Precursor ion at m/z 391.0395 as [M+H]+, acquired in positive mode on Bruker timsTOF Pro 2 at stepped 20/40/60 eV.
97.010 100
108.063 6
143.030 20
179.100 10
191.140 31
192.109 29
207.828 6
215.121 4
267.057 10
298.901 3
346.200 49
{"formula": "C15H13F3N2O3S2", "smiles": "CC1CC(NC(=O)c2cccc(C(F)(F)F)n2)c2ccsc2S1(=O)=O"}
